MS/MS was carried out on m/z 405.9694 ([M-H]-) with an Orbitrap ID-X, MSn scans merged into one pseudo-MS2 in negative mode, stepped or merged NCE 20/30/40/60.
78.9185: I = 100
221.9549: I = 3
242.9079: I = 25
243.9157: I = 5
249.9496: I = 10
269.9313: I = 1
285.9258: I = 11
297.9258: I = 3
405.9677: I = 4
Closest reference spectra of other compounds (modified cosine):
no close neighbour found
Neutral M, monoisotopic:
406.9771
Provide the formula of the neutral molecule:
C14H15BrClNO6
Fragment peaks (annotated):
221.9549 C9H5BrNO-; 78.9185 Br-
How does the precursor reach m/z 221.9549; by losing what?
C5H9ClO5
Identify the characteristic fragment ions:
78.9185 = bromide
Q: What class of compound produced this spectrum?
Organic oxygen compounds > Organooxygen compounds > Carbohydrates and carbohydrate conjugates
Give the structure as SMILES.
OCC1OC(Oc2c[nH]c3ccc(Br)c(Cl)c23)C(O)C(O)C1O
Compound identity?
X-Gal
